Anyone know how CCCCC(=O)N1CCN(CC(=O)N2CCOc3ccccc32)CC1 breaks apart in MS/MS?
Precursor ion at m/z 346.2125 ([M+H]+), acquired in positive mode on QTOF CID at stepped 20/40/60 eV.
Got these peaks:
ABUNDANT (>30%): [99.0921 [C5H11N2+]; 183.1501 [C10H19N2O+]; 262.1557 [C14H20N3O2+]; 346.2131 [C19H28N3O3+]]
LESS ABUNDANT (5-30%): [128.1074 [C7H14NO+]]
LOW ABUNDANCE (<5%): [154.1235 [C9H16NO+]]
CCS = 193.2
